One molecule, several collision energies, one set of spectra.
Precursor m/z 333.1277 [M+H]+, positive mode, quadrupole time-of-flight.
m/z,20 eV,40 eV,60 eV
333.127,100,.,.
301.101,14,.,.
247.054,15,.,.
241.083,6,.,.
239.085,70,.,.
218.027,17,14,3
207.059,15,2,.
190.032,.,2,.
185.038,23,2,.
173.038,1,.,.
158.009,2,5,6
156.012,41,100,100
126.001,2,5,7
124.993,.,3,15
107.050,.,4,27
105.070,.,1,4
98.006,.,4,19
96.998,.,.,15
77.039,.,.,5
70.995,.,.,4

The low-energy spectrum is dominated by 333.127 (C17H21N2O3S+), the high-energy spectrum by 156.012 (C6H6NO2S+).
{"formula": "C17H20N2O3S", "smiles": "COCc1nc(C(=O)N2CCC(Oc3ccccc3)CC2)cs1"}
